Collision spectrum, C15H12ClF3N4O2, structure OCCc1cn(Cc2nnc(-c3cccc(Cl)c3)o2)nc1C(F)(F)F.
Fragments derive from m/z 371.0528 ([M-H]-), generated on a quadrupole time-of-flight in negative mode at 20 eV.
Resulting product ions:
m/e, RA
139.032, 85
151.007, 51
179.044, 796
218.053, 68
219.039, 68
371.053, 999
